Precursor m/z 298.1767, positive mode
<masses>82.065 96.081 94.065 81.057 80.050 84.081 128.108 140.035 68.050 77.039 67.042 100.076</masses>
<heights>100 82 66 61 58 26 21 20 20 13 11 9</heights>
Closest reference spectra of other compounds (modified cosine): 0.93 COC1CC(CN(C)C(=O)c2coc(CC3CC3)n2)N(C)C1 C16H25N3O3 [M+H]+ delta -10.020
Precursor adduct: [M+H]+
Molecule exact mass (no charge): 297.1689
Composition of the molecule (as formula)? C14H23N3O4
Assign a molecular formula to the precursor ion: C14H24N3O4+
Annotate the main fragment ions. 140.035 C6H6NO3+, 128.108 C7H14NO+, 96.081 C6H10N+, 94.065 C6H8N+, 84.081 C5H10N+, 82.065 C5H8N+, 81.057 C5H7N+, 80.050 C5H6N+
Index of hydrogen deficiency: 5
Report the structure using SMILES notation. COCc1cc(C(=O)N(C)CC2CC(OC)CN2C)no1
MS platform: Bruker timsTOF Pro 2
CE: 60 eV
CCS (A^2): 168.4
